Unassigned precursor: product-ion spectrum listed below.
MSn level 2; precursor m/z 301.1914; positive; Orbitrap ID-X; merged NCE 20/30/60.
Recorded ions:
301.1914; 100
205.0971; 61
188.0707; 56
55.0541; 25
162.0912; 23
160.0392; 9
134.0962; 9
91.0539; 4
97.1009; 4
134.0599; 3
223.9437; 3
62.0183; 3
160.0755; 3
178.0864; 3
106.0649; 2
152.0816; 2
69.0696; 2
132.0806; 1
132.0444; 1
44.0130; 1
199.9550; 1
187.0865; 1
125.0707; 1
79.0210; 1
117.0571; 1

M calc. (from [M+H]+): 301.1914 - 1.0073 = 300.1841 Da
Filtering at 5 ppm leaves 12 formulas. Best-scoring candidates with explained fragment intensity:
C11H24N8S -1.1 ppm, 81%
C18H24N2O2 +1.2 ppm, 95%
C8H22F2N8O2 +2.5 ppm, 85%
C18H24N2O2 was retained as the molecular formula: +1.2 ppm, RDBE 8, best fragment agreement.
Identify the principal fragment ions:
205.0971 C11H13N2O2+, loss of C7H12
188.0707 C11H10NO2+, loss of C7H15N
162.0912 C10H12NO+, loss of C8H13NO
160.0392 C9H6NO2+, loss of C9H19N
134.0962 C9H12N+, loss of C9H13NO2
91.0539 C7H7+, loss of C11H18N2O2; benzyl/tropylium
55.0541 C4H7+, loss of C14H18N2O2
Fragment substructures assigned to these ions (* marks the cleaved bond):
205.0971 *NC(=O)c1ccc2c(c1)CC(=O)N2CC
188.0707 *C(=O)c1ccc2c(c1)CC(=O)N2CC
162.0912 *c1ccc2c(c1)CC(=O)N2CC
160.0392 *C(=O)c1ccc2c(c1)CC(=O)N2*
Our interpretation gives N-CYCLOHEPTYL-1-ETHYL-2-OXO-2,3-DIHYDRO-1H-INDOLE-5-CARBOXAMIDE (C18H24N2O2): CCN1C(=O)Cc2cc(C(=O)NC3CCCCCC3)ccc21
